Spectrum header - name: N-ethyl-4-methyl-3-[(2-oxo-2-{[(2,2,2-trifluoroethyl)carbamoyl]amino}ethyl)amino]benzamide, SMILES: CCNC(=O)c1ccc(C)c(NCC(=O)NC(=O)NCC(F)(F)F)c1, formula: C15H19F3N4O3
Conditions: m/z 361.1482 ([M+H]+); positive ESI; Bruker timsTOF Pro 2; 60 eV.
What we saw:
Mass,I [%]
77.0386,9
89.0383,8
91.0546,48
93.0699,11
106.0643,9
117.0341,8
117.0579,21
118.0657,68
120.0812,100
134.0604,8
145.0766,17
146.0611,15
148.0634,12
148.0761,11
163.0879,18
191.1187,44
Ion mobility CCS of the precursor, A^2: 174.6
